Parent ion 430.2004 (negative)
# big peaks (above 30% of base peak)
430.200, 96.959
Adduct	[M+Cl]-
Neutral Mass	395.2321
Candidate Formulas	C19H33ClF3N3 (-1.3 ppm), C22H29N5O2 (-2.9 ppm), C19H38FNO2S2 (-4.6 ppm); 19 CHNOPSFCl formulas within 5 ppm
Formula	C22H29N5O2
Instrument	Orbitrap ID-X
Collision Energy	merged NCE 15/20/60
